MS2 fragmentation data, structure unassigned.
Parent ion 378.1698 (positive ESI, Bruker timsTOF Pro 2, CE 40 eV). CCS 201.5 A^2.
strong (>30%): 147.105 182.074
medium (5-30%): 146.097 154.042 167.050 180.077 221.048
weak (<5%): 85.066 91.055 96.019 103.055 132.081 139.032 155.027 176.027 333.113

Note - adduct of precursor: [M+H]+. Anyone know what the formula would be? C18H24ClN5O2. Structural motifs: amide; tertiary amine; benzene ring; aryl chloride. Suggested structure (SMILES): CN(C)CC(NC(=O)c1cn(C2CCOCC2)nn1)c1ccc(Cl)cc1.
